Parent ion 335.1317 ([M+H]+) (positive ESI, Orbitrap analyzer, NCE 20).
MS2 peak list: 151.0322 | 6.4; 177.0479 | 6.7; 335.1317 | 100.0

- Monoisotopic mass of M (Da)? 334.1252
- Which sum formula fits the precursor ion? C19H19N4S+
- What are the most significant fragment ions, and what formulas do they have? 177.0479 C9H9N2S+, 151.0322 C7H7N2S+
- Peak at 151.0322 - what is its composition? C7H7N2S+
- Neutral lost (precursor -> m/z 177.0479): C10H10N2
- Provide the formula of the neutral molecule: C19H18N4S
- Note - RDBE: 13
- Groups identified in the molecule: tertiary amine; nitrile; benzene ring; piperazine; thiazole
- Predicted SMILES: N#Cc1ccc(CN2CCN(c3nc4ccccc4s3)CC2)cc1
